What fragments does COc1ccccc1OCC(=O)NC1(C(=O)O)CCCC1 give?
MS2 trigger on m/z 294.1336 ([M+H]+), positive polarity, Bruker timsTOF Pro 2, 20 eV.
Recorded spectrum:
84.081, 0.094 C5H10N+
96.081, 0.111 C6H10N+
122.037, 0.053 C7H6O2+
137.060, 0.201 C8H9O2+
220.134, 0.092 C13H18NO2+
248.130, 1.000 C14H18NO3+
294.134, 0.026 C15H20NO5+
